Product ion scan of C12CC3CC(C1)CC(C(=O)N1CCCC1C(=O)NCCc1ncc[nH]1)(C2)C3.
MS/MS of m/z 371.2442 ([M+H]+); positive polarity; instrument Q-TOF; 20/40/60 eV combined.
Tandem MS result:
big peaks (> 30 %): m/z 135.118 [C10H15+]	371.245 [C21H31N4O2+]
mid-size peaks (5–30 %): m/z 232.170 [C15H22NO+]	260.166 [C16H22NO2+]
small peaks (≤ 5 %): m/z 79.055 [C6H7+]	93.071 [C7H9+]	107.086 [C8H11+]	163.113 [C11H15O+]
Ion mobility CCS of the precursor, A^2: 191.6
